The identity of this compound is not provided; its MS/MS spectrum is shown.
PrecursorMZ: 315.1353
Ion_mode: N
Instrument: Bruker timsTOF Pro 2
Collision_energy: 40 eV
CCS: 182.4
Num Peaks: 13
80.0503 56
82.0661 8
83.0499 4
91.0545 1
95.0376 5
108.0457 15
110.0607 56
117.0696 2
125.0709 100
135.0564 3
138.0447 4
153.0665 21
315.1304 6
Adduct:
[M-H]-
Q: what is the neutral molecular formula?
C17H20N2O4
Identify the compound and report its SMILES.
Cc1ccc(C(CC(=O)O)NC(=O)c2ncoc2C(C)C)cc1
